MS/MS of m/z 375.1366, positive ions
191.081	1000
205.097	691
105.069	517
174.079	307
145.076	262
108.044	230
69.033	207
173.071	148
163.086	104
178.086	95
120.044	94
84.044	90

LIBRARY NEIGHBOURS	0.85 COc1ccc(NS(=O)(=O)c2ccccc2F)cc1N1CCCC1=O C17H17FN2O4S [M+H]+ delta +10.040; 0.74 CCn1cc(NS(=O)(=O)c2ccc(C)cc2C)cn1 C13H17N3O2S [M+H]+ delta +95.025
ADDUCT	[M+H]+
FORMULA	C19H22N2O4S
FRAGMENTS	205.097 C11H13N2O2+; 191.081 C10H11N2O2+; 174.079 C10H10N2O+; 145.076 C9H9N2+; 105.069 C8H9+
RDBE	10
GROUPS	lactam; methoxy; aniline nitrogen; sulfonamide; benzene ring
SMILES	N(c1ccc(OC)c(N2CCCC2=O)c1)S(=O)(=O)CCc1ccccc1
INSTRUMENT	Orbitrap ID-X
COLLISION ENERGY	60% (normalized)
